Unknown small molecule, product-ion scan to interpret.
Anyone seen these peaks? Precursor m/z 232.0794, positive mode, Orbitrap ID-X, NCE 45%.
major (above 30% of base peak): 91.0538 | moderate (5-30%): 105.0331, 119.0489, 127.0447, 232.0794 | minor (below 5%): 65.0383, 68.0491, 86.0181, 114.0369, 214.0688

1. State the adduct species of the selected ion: [M]+
2. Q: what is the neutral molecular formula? C13H14NOS+
3. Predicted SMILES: Cc1sc[n+](CC(=O)c2ccccc2)c1C
4. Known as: Alagebrium
